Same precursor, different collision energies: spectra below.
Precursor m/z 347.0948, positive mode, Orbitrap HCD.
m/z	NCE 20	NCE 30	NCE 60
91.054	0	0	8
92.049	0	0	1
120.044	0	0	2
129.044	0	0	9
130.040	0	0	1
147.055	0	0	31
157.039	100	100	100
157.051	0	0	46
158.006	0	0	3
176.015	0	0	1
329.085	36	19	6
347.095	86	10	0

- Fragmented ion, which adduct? [M+H]+
- Major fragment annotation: 329.085 C19H13N4S+, 157.039 C9H5N2O+
- Which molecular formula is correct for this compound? C19H14N4OS
- Elucidated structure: Cc1nc(-c2ccccc2NC(=O)c2ccc3nccnc3c2)cs1
